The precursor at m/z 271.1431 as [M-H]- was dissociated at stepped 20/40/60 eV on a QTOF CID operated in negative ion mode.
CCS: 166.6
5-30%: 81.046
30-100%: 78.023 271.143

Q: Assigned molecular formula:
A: C12H16N8
Q: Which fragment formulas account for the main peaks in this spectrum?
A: 81.046 C4H5N2-
Q: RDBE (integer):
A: 9
Q: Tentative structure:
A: Cc1cnn(C(C)C(C)Nc2ccc3nnnn3n2)c1
